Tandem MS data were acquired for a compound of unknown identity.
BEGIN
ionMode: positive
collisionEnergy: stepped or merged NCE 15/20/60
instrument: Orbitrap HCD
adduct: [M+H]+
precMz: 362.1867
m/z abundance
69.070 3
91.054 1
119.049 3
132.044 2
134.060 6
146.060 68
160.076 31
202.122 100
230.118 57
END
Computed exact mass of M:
361.1790
What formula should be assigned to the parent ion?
C22H24N3O2+
Molecular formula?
C22H23N3O2
Substructure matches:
amide, lactam, benzene ring, indole
Q: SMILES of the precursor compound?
CC(C)CC(C(=O)Nc1ccc2[nH]ccc2c1)N1Cc2ccccc2C1=O
